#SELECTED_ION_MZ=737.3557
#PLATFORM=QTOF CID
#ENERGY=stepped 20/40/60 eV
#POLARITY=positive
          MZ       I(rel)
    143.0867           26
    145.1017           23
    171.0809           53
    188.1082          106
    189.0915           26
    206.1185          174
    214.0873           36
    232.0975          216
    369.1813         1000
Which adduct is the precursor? [2M+H]+
Molecular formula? C21H24N2O4
Structural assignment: O=C(O)c1ccccc1C1CCN(C(=O)NCCc2cccc(O)c2)CC1
Putative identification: 2-(1-{[2-(3-hydroxyphenyl)ethyl]carbamoyl}piperidin-4-yl)benzoic acid
